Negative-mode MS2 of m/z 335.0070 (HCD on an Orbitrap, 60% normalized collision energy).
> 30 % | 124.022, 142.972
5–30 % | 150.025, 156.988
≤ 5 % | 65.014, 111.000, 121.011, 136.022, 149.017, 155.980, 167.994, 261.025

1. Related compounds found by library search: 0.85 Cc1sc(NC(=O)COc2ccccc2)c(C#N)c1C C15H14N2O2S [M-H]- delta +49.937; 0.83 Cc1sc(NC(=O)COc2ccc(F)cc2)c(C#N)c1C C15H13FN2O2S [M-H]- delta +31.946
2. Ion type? [M-H]-
3. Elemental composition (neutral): C15H13ClN2OS2
4. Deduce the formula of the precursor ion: C15H12ClN2OS2-
5. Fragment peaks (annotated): 156.988 C7H6ClS-, 142.972 C6H4ClS-, 124.022 C6H6NS-
6. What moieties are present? amide, nitrile, thioether, benzene ring, thiophene, aryl chloride
7. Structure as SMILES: Cc1sc(NC(=O)CSc2ccc(Cl)cc2)c(C#N)c1C
